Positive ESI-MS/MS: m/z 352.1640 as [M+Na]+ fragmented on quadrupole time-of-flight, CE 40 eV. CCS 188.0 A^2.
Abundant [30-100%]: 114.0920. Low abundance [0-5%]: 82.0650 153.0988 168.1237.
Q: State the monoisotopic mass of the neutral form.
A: 329.1739
Q: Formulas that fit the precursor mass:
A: C18H23N3O3 (+2.5 ppm), C9H28N7O2PS (-4.6 ppm), C14H27F3NO2P (+4.9 ppm), C10H28ClN7OS (-5.1 ppm), C16H22F3N3O (+10.0 ppm); 36 CHNOPSFCl formulas within 10 ppm
Q: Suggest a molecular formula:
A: C18H23N3O3
Q: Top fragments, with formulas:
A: 114.0920 C6H12NO+
Q: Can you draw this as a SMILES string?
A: CNC(=O)C1(COC)CCCN1Cc1cc(-c2ccccc2)on1
